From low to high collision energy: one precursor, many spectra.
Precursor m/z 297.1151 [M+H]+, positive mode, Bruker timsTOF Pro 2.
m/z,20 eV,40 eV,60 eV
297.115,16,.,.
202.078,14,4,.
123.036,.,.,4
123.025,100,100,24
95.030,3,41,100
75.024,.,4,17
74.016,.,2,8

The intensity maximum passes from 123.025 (C7H4FO+) at low energy to 95.030 (C6H4F+) at high energy.
Fragment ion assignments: 202.078 C11H9FN3+; 123.025 C7H4FO+; 95.030 C6H4F+. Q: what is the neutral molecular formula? C16H13FN4O. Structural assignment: Cc1cc(NC(=O)c2ccc(F)cc2)n(-c2ccccn2)n1. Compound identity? 4-fluoro-N-[3-methyl-1-(pyridin-2-yl)-1H-pyrazol-5-yl]benzamide.
